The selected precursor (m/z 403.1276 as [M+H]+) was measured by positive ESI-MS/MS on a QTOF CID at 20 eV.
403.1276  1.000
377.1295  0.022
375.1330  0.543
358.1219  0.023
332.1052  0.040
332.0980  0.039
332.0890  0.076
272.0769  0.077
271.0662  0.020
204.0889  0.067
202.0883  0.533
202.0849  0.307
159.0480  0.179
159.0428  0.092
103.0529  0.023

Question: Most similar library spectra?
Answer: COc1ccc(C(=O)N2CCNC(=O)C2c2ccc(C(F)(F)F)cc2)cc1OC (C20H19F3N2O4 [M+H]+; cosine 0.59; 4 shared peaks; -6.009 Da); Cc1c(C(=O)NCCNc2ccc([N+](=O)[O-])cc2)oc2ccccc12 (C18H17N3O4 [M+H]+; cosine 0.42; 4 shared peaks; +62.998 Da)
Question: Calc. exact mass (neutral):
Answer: 402.1191
Question: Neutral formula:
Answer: C21H17F3N2O3
Question: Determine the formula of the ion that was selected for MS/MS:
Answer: C21H18F3N2O3+
Question: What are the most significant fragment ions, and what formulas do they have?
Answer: 375.1330 C20H18F3N2O2+; 332.0890 C18H13F3NO2+; 272.0769 C12H11F3N2O2+; 204.0889 C11H12N2O2+; 202.0849 C10H11F3N+; 159.0428 C10H7O2+
Question: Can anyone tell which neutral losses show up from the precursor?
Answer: CO (carbon monoxide) to 375.1330
Question: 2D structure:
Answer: FC(F)(F)c1ccc(C2C(=O)NCCN2C(=O)c2cc3cc(C)ccc3o2)cc1
